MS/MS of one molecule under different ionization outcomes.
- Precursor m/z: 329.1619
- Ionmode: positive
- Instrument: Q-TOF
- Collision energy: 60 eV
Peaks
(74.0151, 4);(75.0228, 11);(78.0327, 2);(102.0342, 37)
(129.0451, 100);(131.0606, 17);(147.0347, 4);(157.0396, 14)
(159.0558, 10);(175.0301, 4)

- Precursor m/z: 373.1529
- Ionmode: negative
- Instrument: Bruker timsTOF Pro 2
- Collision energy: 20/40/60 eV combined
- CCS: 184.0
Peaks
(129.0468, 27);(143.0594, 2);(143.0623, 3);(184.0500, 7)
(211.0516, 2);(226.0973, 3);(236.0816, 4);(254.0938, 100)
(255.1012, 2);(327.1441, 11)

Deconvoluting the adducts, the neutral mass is 328.1546 from 329.1619 as [M+H]+; 328.1547 from 373.1529 as [M+HCOO]-.
FORMULA	C17H20N4O3
FRAGMENTS	from the [M+H]+ precursor, 159.0558 C9H7N2O+, 157.0396 C9H5N2O+, 131.0606 C8H7N2+, 129.0451 C8H5N2+
SMILES	CNC(=O)CC1(O)CCCN(C(=O)c2ccnc3ccncc23)C1
